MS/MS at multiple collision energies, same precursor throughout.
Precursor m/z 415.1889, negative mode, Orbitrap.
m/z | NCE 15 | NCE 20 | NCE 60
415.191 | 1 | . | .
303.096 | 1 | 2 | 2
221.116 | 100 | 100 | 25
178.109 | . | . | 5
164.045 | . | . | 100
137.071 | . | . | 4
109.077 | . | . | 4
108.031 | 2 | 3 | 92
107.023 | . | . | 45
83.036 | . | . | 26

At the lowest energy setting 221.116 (C9H13N6O-) is the base peak; at the highest, 164.045 (C5H4N6O-) is.
1. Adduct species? [M-H]-
2. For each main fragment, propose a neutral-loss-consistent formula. 221.116 C9H13N6O-; 164.045 C5H4N6O-; 108.031 C3H2N5-; 107.023 C3HN5-
3. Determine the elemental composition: C23H24N6O2
4. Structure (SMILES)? CC(C)CC(NC(=O)Cc1ccc(-c2ccccc2)cc1)c1nc(-c2ncn[nH]2)no1
